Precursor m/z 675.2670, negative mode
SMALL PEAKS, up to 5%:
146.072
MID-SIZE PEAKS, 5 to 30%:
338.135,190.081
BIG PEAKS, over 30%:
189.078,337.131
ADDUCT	[2M-H]-
FORMULA	C18H18N4O3
SMILES	c1(C(=O)NCC(C(=O)O)c2ccccc2)cnc2cc(C)nn2c1C
INSTRUMENT	Bruker timsTOF Pro 2
COLLISION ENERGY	20/40/60 eV combined
CCS	254.9
